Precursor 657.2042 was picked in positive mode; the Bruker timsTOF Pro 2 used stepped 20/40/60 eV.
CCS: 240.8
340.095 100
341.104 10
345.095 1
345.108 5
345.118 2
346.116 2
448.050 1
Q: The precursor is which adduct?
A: [2M+Na]+
Q: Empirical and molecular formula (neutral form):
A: C17H16FNO4
Q: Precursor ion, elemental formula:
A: C34H32F2N2NaO8+
